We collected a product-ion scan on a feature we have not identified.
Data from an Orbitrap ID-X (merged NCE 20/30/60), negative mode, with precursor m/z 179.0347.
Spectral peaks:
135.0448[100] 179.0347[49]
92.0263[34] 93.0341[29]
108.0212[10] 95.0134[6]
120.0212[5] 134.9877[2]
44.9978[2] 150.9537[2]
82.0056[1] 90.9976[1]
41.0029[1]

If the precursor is [M-H]-, then M = 179.0347 + 1.0073 = 180.0420 Da.
Against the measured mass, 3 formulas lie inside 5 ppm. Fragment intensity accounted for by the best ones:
C7H10F2OS -0.4 ppm, 33%
C9H8O4 -1.6 ppm, 97%
C4H9ClN4O2 +3.2 ppm, 5%
A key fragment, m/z 135.0448, matches C8H7O2- derived from C9H8O4 and has no counterpart in C7H10F2OS.
Best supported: C9H8O4, mass error -1.6 ppm, RDBE 6.
Breaking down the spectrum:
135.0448 C8H7O2-, loss of carbon dioxide (CO2)
120.0212 C7H4O2-, loss of C2H3O2
108.0212 C6H4O2-, loss of C3H3O2
93.0341 C6H5O-, loss of C3H2O3
92.0263 C6H4O-, loss of C3H3O3
Putative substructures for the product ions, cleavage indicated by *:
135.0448 *c1cc(C(C)=O)ccc1O
93.0341 *c1ccc(O)c(*)c1
92.0263 *c1ccc(O)c(*)c1
Best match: 5-Acetylsalicylic acid (C9H8O4), SMILES CC(=O)c1ccc(O)c(C(=O)O)c1
Is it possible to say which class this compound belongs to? Organooxygen compounds / Carbonyl compounds
